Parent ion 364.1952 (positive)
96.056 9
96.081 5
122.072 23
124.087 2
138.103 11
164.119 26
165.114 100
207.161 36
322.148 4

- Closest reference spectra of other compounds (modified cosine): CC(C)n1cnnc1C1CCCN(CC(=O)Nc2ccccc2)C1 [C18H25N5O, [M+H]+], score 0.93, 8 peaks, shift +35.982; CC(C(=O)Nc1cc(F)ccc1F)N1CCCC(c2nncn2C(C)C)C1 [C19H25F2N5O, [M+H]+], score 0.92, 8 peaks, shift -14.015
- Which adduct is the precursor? [M+H]+
- Molecule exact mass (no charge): 363.1871
- Determine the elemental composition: C18H23F2N5O
- Precursor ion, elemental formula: C18H24F2N5O+
- Identify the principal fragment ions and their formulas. 322.148 C15H18F2N5O+; 138.103 C7H12N3+; 122.072 C6H8N3+; 96.081 C6H10N+; 96.056 C4H6N3+
- Which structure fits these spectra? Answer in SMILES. CC(C)n1cnnc1C1CCCN(CC(=O)Nc2cc(F)ccc2F)C1
- Compound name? N-(2,5-difluorophenyl)-2-{3-[4-(propan-2-yl)-4H-1,2,4-triazol-3-yl]piperidin-1-yl}acetamide
- Which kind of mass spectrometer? Bruker timsTOF Pro 2
- Collision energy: 40 eV
- Collision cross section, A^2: 188.2
